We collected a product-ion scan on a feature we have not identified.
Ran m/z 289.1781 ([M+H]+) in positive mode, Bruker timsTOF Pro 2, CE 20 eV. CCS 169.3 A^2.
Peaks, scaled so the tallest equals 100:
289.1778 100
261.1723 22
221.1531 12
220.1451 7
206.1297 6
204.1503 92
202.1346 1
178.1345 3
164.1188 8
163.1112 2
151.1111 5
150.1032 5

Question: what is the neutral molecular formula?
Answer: C14H20N6O
Question: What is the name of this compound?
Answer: 1-(2-ethyl-6-methylpyrimidin-4-yl)-3-[(1H-1,2,3-triazol-1-yl)methyl]pyrrolidin-3-ol
Question: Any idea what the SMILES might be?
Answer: CCc1nc(C)cc(N2CCC(O)(Cn3ccnn3)C2)n1
